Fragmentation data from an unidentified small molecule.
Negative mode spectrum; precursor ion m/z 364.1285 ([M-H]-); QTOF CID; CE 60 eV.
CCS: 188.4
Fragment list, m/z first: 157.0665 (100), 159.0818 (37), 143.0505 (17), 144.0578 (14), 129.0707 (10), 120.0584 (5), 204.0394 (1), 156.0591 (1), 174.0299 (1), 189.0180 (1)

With [M-H]- as the ion type, we get M = 364.1285 + 1.0073 = 365.1358.
Mass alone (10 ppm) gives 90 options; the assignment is C18H18F3N3O2, error +1.8 ppm, RDBE 10.
How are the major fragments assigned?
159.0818 C11H11O-, loss of C7H6F3N3O
143.0505 C10H7O-, loss of C8H10F3N3O
129.0707 C10H9-, loss of C8H8F3N3O2
The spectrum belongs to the C18H18F3N3O2 compound Cc1c(C(F)(F)F)nn(C)c1NC(=O)c1oc2c(C)ccc(C)c2c1C.
